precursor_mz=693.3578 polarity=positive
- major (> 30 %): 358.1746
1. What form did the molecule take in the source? [2M+Na]+
2. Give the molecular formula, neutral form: C17H25N3O4
3. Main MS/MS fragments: 358.1746 C17H25N3NaO4+
4. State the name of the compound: N-(3-methoxyphenyl)-2-{methyl[2-(morpholin-4-yl)-2-oxoethyl]amino}propanamide
5. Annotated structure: COc1cccc(NC(=O)C(C)N(C)CC(=O)N2CCOCC2)c1
6. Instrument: Bruker timsTOF Pro 2
7. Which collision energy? 20/40/60 eV combined
8. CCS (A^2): 260.1
